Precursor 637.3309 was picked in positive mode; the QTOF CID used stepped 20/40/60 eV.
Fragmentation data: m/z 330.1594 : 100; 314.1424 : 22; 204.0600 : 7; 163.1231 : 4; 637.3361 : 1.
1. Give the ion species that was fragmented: [2M+Na]+
2. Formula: C16H22FN3O2
3. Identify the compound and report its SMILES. CCN1CCOC(C(=O)N2CCN(C)c3cc(F)ccc32)C1
